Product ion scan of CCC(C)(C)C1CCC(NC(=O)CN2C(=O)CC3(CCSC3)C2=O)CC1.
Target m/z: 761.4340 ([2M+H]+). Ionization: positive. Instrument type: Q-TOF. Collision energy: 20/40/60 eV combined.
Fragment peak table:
Major (over 30%): [381.2203]
Moderate (5 to 30%): [229.0646; 212.0372; 184.0431]
Minor (up to 5%): [97.1011]
